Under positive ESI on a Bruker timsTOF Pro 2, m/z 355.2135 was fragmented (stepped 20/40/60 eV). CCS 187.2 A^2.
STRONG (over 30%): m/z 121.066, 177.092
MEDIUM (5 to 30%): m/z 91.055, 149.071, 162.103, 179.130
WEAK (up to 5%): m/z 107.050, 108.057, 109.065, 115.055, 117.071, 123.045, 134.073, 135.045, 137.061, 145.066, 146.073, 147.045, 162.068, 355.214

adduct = [M+H]+
formula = C20H26N4O2
smiles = COc1ccc2c(c1)C(NC1CCN(c3ncccn3)CC1)CCCO2
name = N-(7-methoxy-2,3,4,5-tetrahydro-1-benzoxepin-5-yl)-1-(pyrimidin-2-yl)piperidin-4-amine
